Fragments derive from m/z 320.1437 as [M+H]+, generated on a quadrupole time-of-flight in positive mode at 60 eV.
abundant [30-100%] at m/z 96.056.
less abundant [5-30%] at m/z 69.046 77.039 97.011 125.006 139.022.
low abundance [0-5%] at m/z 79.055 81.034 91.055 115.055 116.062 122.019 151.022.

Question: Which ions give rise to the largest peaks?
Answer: 125.006 C6H5OS+, 97.011 C5H5S+, 96.056 C4H6N3+
Question: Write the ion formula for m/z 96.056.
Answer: C4H6N3+
Question: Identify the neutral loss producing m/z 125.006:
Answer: C10H17N3O
Question: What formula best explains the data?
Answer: C16H21N3O2S
Question: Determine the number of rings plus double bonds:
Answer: 8
Question: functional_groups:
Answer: sulfone, benzene ring
Question: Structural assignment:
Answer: Cn1ncc(CS(=O)(=O)c2ccc(C3CCCCC3)cc2)n1
Question: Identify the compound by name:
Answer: 4-[(4-cyclohexylbenzenesulfonyl)methyl]-2-methyl-2H-1,2,3-triazole
